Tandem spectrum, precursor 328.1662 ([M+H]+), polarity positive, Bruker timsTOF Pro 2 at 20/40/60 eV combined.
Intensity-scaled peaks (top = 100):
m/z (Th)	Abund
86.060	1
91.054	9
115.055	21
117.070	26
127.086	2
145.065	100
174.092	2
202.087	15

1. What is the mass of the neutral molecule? 327.1583
2. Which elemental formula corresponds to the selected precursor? C18H22N3O3+
3. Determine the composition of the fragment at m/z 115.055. C9H7+
4. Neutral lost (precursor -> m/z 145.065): C8H13N3O2
5. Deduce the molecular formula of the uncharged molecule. C18H21N3O3
6. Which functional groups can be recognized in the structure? amide; benzene ring
7. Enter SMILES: Cc1noc(C)c1N(C)C(=O)CNC(=O)c1ccc2c(c1)CCC2
